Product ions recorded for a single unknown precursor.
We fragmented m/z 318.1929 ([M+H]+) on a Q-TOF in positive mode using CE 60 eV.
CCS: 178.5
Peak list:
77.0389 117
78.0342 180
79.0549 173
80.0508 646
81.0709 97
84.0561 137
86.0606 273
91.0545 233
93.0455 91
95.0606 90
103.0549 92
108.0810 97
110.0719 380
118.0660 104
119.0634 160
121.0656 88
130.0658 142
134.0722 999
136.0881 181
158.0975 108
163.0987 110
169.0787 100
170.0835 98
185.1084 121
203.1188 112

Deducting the [M+H]+ adduct from the precursor gives 318.1929 - 1.0073 = 317.1856 Da.
Candidates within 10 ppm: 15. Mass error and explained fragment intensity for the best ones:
C16H23N5O2 +1.4 ppm, 95%
C13H24FN5O3 -2.2 ppm, 60%
C14H28N3O3P -3.8 ppm, 64%
C14H22F3N5 +9.1 ppm, 78%
C13H27N5O2S -9.2 ppm, 58%
Unlike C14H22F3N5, C16H23N5O2 can explain m/z 121.0656, namely as C8H9O+.
Assigned: C16H23N5O2; ppm error +1.4; rings + double bonds 8.
Formulas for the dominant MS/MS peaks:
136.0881 C7H10N3+, loss of C9H14N2O2
134.0722 C7H8N3+, loss of C9H16N2O2
110.0719 C5H8N3+, loss of C11H16N2O2
86.0606 C4H8NO+, loss of C12H16N4O
84.0561 C3H6N3+, loss of C13H18N2O2
80.0508 C5H6N+, loss of C11H18N4O2
78.0342 C5H4N+, loss of C11H20N4O2
ID: n1oc2c(c1CN1CC(OC)CC1c1nc(C)n[nH]1)CCCC2  FORMULA: C16H23N5O2
